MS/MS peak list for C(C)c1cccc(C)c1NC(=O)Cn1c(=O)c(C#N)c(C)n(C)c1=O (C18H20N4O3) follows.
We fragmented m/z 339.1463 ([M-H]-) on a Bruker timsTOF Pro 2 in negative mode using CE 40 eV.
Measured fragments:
64.0067 6
65.9984 5
79.0299 92
106.0168 3
119.0244 2
120.0327 5
121.0404 100
123.0197 3
132.0555 3
133.0405 4
134.0970 2
148.0514 4
163.0383 4
164.0463 11
176.0464 4
178.0624 3
204.0416 8
217.0985 77
339.1447 18
